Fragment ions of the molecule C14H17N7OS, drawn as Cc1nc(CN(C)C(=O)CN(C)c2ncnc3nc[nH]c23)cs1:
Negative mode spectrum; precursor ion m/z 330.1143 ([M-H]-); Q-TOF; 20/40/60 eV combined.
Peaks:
| m/z | rel. int. | ion |
|---|---|---|
| 90.0111 | 33 |  |
| 117.0206 | 275 | C5HN4- |
| 118.0289 | 464 |  |
| 119.0363 | 66 | C5H3N4- |
| 132.0442 | 32 |  |
| 133.0514 | 27 | C6H5N4- |
| 144.0318 | 27 | C6H2N5- |
| 145.0393 | 99 |  |
| 146.0469 | 116 | C6H4N5- |
| 148.0628 | 23 | C6H6N5- |
| 160.0634 | 599 | C7H6N5- |
| 173.0343 | 337 | C7H3N5O- |
| 188.0581 | 512 | C8H6N5O- |
| 330.1156 | 999 | C14H16N7OS- |
